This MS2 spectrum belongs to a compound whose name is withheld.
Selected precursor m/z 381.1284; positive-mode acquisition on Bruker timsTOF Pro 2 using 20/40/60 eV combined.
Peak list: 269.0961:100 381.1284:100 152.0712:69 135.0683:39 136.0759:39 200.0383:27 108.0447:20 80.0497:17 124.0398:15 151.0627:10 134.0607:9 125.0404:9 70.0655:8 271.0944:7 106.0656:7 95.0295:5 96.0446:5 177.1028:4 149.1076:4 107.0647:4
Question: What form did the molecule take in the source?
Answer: [M+H]+
Question: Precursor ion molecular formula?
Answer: C18H22FN2O4S+
Question: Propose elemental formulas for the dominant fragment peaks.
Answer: 151.0627 C8H9NO2+; 136.0759 C8H10NO+; 135.0683 C8H9NO+; 108.0447 C6H6NO+; 80.0497 C5H6N+
Question: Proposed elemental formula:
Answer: C18H21FN2O4S
Question: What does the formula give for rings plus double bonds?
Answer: 9
Question: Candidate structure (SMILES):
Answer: O=c1ccc(S(=O)(=O)N2CCCC2)cn1CCCOc1ccc(F)cc1
Question: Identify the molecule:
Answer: 1-[3-(4-fluorophenoxy)propyl]-5-(pyrrolidine-1-sulfonyl)-1,2-dihydropyridin-2-one
